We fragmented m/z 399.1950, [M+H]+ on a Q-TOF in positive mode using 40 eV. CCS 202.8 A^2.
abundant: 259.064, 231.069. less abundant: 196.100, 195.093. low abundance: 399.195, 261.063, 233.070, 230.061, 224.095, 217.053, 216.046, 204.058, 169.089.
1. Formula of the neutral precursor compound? C22H27ClN4O
2. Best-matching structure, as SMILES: Cc1ccc(-n2ncc(C(=O)NCC3CCN(C4CC4)C3)c2C2CC2)cc1Cl
